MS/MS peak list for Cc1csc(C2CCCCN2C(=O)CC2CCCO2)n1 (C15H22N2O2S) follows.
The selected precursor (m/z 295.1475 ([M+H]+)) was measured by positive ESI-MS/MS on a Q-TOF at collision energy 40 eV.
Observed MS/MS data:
84.082	999	C5H10N+
100.023	539	C4H6NS+
166.069	520	C9H12NS+
71.050	73	C4H7O+
138.038	71	C7H8NS+
114.038	70	C5H8NS+
183.096	62	C9H15N2S+
112.022	54	C5H6NS+
70.067	50	C4H8N+
209.075	33	C10H13N2OS+
137.030	23	C7H7NS+
Collision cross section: 163.2
